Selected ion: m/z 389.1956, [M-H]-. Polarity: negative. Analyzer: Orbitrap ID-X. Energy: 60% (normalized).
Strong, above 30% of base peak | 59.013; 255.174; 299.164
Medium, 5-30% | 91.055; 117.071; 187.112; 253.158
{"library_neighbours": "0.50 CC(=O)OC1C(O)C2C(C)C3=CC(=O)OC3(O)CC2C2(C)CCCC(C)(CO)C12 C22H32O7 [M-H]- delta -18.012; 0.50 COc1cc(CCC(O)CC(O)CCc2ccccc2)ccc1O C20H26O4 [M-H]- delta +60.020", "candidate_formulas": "C16H31N4O5P (-0.8 ppm), C10H31ClN10O2S (-3.1 ppm), C22H30O6 (-3.5 ppm), C15H30ClF3N4O2 (+5.0 ppm); 37 CHNOPSFCl formulas within 5 ppm", "formula": "C22H30O6", "fragments": "299.164 C19H23O3-; 255.174 C18H23O-; 59.013 C2H3O2-", "class": "Prenol lipids / Diterpenoids", "np_class": "Terpenoids > Diterpenoids > Colensane and Clerodane diterpenoids", "smiles": "CC(=O)OC1C=C(C(=O)O)C2(CO)CCC(C)C(C)(CCc3ccoc3)C2C1"}
